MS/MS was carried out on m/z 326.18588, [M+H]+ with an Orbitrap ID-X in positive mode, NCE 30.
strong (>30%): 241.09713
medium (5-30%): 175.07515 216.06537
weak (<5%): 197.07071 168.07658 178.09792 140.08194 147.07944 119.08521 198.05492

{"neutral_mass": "325.1790", "precursor_ion": "C19H24N3O2+", "fragments": "241.09713 C14H13N2O2+; 197.07071 C12H9N2O+", "formula": "C19H23N3O2", "rdbe": "10", "groups": "amide; tertiary amine; benzene ring; pyridine", "smiles": "c1(-c2ccccc2)ccc(C(=O)NCCN(CC)C2CC2)c(=O)[nH]1"}
